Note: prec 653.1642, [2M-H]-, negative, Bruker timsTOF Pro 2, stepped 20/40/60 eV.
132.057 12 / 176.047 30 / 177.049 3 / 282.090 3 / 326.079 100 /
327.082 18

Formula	C16H13N3O5
Fragments	326.079 C16H12N3O5-, 176.047 C8H6N3O2-, 132.057 C7H6N3-
Smiles	COc1ccc(C(=O)Nc2cccc(-c3noc(=O)[nH]3)c2)c(O)c1
